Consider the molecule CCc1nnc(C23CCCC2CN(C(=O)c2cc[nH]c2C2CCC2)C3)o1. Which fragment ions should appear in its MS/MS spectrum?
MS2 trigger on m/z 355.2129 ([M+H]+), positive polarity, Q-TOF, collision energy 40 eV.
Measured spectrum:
pic 92.0500 / 2 (C6H6N+); pic 120.0449 / 70 (C7H6NO+); pic 148.0762 / 100 (C9H10NO+); pic 208.1455 / 7 (C11H18N3O+)
